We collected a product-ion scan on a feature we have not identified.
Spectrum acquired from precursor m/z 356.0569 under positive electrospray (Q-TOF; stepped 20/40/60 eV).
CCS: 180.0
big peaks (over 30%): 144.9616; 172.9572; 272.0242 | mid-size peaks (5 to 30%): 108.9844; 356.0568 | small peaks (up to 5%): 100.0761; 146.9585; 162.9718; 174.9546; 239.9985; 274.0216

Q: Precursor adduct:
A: [M+H]+
Q: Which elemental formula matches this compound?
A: C15H15Cl2N3O3
Q: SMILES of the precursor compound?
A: COC1CC(c2nc(C)no2)N(C(=O)c2cc(Cl)cc(Cl)c2)C1
